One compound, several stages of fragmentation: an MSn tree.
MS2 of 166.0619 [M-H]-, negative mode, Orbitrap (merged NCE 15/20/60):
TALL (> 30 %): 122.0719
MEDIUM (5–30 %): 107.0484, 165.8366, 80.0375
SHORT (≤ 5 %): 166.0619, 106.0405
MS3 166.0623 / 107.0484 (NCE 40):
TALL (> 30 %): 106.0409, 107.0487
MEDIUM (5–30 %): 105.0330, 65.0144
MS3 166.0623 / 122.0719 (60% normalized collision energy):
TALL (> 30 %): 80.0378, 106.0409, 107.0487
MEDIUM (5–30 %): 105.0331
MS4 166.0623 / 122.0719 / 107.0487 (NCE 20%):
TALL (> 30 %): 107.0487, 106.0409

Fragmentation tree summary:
C7H8N3O2-, minus C2H3O2 gives C5H5N3-
C7H8N3O2-, minus CO2 gives C6H8N3-, minus CH3 gives C5H5N3-
1. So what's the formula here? C7H9N3O2
2. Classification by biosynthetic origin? Alkaloids; Histidine alkaloids; Imidazole alkaloids
3. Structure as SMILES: OC(=O)C1Cc2nc[nH]c2CN1
4. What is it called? Spinacine
5. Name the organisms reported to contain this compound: Panax ginseng
